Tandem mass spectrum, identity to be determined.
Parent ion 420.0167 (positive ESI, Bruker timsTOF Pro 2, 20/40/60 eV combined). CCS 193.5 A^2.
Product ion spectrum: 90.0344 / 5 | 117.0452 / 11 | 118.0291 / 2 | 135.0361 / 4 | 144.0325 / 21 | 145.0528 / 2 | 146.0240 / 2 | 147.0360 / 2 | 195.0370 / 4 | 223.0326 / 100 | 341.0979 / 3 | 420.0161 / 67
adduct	[M+H]+
neutral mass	419.0081
precursor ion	C18H13BrF2N3O2+
fragments	223.0326 C10H5F2N2O2+, 195.0370 C9H5F2N2O+, 117.0452 C7H5N2+
formula	C18H12BrF2N3O2
rdbe	13
groups	amide; benzene ring; aryl bromide
smiles	c1cc2c(cc1Br)N(C(=O)c1ccc(-c3noc(C(F)F)n3)cc1)CC2
